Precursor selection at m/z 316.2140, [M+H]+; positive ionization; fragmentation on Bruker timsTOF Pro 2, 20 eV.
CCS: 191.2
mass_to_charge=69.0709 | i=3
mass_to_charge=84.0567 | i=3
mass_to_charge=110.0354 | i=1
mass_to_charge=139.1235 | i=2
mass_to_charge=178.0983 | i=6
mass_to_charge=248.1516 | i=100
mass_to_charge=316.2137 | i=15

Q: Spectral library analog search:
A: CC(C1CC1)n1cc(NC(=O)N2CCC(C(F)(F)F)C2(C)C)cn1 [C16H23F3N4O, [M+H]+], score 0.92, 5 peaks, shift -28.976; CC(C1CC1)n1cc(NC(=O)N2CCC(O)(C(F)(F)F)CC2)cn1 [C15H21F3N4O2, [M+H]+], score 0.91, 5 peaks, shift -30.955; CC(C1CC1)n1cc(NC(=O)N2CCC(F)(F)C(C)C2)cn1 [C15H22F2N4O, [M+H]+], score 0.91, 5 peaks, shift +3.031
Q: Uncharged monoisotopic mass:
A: 315.2059
Q: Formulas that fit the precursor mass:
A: C17H25N5O (+2.6 ppm), C11H27F2N5O3 (-4.7 ppm), C12H25F4N5 (+6.7 ppm); 10 CHNOPSFCl formulas within 10 ppm
Q: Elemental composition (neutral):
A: C17H25N5O
Q: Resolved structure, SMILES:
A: CC(C1CC1)n1cc(NC(=O)NCC2CCC(C#N)CC2)cn1
Q: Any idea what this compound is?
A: 1-[(4-cyanocyclohexyl)methyl]-3-[1-(1-cyclopropylethyl)-1H-pyrazol-4-yl]urea
